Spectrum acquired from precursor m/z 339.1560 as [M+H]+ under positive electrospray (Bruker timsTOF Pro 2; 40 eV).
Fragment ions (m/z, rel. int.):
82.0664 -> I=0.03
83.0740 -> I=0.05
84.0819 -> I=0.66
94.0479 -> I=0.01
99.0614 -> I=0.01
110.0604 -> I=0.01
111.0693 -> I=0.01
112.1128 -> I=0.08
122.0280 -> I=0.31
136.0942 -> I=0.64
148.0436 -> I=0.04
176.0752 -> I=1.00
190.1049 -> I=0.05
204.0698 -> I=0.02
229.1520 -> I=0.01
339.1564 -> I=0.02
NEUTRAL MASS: 338.1476
PRECURSOR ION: C14H25F2N2O3S+
FRAGMENTS: 190.1049 C9H14F2NO+, 176.0752 C7H14NO2S+, 148.0436 C5H10NO2S+, 136.0942 C6H12F2N+, 122.0280 C3H8NO2S+, 112.1128 C7H14N+, 84.0819 C5H10N+, 83.0740 C5H9N+
DIAGNOSTIC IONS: 84.0819 = tetrahydropyridinium (piperidine type)
FORMULA: C14H24F2N2O3S
RDBE: 3
GROUPS: amide, sulfonamide, piperidine
SMILES: C(C(F)F)C1(C)CN(C(=O)C2CCCN(S(=O)(=O)CC)C2)C1
